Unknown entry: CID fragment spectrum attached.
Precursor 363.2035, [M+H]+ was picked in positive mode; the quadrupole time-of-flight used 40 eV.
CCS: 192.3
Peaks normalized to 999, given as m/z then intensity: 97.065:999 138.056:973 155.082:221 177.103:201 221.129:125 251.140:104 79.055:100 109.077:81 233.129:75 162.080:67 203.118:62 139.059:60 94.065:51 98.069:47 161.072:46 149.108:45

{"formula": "C18H26N4O4", "smiles": "CC(C)c1noc(C(NC(=O)c2cc(C(C)C)on2)C2CCOCC2)n1"}
